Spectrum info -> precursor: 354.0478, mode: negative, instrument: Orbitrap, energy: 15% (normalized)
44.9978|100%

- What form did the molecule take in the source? [M+HCOO]-
- neutral_monoisotopic_mass: 309.0493
- Formula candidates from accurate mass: C14H15NO3S2 (+0.8 ppm), C7H12F4N3O4P (-1.8 ppm), C7H4F5N9 (-4.5 ppm); 30 CHNOPSFCl formulas within 5 ppm
- Formula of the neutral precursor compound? C14H15NO3S2
- Suggested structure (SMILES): CS(=O)(=O)C1CCN(C(=O)c2ccc3sccc3c2)C1
